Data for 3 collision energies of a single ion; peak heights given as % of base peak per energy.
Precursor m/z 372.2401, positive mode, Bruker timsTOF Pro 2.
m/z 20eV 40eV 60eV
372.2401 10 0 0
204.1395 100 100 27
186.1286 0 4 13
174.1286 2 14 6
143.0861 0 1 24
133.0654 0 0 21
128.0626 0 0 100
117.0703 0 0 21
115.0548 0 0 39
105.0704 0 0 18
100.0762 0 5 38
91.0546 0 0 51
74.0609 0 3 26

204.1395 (C13H18NO+) dominates at low energy and 128.0626 (C10H8+) at high energy.
Adduct: [M+H]+
Formula: C20H29N5O2
Smiles: n1nc(CN2CCC(c3ccccc3)C(CO)C2)n(CC2CCOCC2)n1
